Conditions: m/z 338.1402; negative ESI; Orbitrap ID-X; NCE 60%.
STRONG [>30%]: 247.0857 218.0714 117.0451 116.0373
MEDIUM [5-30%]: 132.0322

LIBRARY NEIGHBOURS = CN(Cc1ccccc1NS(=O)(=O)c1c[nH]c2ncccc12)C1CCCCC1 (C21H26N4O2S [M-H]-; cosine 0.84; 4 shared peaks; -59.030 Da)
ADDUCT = [M-H]-
NEUTRAL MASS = 339.1484
CANDIDATE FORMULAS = C12H23ClFN5O3 (+0.4 ppm), C18H23F2NOS (+1.9 ppm), C21H17N5 (-2.7 ppm), C18H26FNS2 (-4.7 ppm); 19 CHNOPSFCl formulas within 5 ppm
FORMULA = C21H17N5
PRECURSOR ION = C21H16N5-
RDBE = 16
SMILES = c1ccc(Cn2c3ccccc3n3c(Nc4ccccc4)nnc23)cc1
